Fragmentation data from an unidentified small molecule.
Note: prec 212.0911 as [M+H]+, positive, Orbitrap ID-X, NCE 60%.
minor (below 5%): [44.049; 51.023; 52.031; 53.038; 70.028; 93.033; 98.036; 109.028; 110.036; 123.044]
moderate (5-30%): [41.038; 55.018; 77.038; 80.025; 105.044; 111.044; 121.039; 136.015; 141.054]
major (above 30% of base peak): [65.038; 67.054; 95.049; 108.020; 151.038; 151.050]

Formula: C10H13NO4
Smiles: COc1cc(C(=O)NCCO)ccc1O
Name: Bryonamide B
